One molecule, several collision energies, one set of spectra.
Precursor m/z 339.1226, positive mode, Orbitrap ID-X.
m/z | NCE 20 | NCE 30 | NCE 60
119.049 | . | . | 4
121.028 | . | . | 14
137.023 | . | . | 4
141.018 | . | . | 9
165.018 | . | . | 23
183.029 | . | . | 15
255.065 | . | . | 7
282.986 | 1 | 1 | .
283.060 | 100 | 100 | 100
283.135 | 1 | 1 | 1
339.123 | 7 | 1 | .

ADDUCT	[M+H]+
FRAGMENTS	283.060 C16H11O5+
FORMULA	C20H18O5
NP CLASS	Shikimates and Phenylpropanoids > Isoflavonoids
SMILES	CC(C)=CCc1c(O)cc2occ(-c3ccc(O)cc3)c(=O)c2c1O
NAME	Wighteone
MAIN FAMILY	Fabaceae
